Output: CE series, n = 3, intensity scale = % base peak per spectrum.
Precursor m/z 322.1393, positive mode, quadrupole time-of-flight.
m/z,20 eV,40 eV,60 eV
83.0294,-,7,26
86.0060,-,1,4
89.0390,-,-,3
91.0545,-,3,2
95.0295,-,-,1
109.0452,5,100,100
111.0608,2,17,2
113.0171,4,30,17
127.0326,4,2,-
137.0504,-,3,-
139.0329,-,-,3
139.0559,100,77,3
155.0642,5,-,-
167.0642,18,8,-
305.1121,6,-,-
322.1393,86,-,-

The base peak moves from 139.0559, C8H8FO+, at the lowest energy to 109.0452, C7H6F+, at the highest.
ADDUCT: [M+H]+
FRAGMENTS: 167.0642 C8H11N2S+, 139.0559 C8H8FO+, 113.0171 C4H5N2S+, 111.0608 C7H8F+, 109.0452 C7H6F+, 83.0294 C5H4F+
FORMULA: C16H20FN3OS
SMILES: N(Cc1cc(F)ccc1OC)C1CCN(c2nccs2)CC1
